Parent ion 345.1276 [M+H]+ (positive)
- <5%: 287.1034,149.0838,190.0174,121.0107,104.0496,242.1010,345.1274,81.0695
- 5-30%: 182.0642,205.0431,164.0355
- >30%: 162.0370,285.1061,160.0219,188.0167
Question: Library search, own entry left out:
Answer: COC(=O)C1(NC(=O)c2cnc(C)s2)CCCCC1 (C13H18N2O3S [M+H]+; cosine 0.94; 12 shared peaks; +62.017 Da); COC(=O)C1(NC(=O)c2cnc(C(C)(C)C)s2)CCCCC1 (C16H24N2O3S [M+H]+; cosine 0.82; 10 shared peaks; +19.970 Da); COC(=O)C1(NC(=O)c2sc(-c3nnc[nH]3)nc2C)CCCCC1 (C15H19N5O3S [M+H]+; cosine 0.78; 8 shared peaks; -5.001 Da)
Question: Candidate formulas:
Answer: C14H23ClF2O5 (+0.3 ppm), C8H16ClF3N10 (+0.9 ppm), C18H20N2O3S (+2.5 ppm); 81 CHNOPSFCl formulas within 10 ppm
Question: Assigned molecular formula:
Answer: C18H20N2O3S
Question: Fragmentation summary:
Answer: 285.1061 C16H17N2OS+; 205.0431 C10H9N2OS+; 188.0167 C10H6NOS+; 162.0370 C9H8NS+; 160.0219 C9H6NS+
Question: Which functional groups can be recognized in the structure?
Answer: ester, amide, methoxy, benzene ring, thiazole
Question: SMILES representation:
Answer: COC(=O)C1(NC(=O)c2cnc(-c3ccccc3)s2)CCCCC1
Question: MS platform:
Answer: Bruker timsTOF Pro 2
Question: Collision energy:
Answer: 40 eV
Question: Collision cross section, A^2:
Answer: 188.9
